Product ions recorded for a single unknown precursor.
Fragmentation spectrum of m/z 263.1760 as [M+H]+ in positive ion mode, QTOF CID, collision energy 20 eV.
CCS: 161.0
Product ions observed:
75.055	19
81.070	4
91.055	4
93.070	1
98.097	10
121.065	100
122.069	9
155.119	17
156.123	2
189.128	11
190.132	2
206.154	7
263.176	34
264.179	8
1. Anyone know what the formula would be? C15H22N2O2
2. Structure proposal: COc1ccccc1C1(CNC(=O)CN)CCCC1
3. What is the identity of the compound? 2-amino-N-{[1-(2-methoxyphenyl)cyclopentyl]methyl}acetamide
